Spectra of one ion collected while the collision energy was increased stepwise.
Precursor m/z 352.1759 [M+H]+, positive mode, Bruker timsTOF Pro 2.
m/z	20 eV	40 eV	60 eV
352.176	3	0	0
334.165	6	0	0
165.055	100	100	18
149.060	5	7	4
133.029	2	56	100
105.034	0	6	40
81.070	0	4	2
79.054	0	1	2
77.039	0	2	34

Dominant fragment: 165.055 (C9H9O3+) at low energy, 133.029 (C8H5O2+) at high energy.
Annotate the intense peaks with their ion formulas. 165.055 C9H9O3+; 133.029 C8H5O2+; 105.034 C7H5O+; 77.039 C6H5+
Which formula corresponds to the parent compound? C18H25NO6
Can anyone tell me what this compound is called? 2-methoxy-5-({2-[(oxan-2-yl)methoxy]propanamido}methyl)benzoic acid
Deduced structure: COc1ccc(CNC(=O)C(C)OCC2CCCCO2)cc1C(=O)O
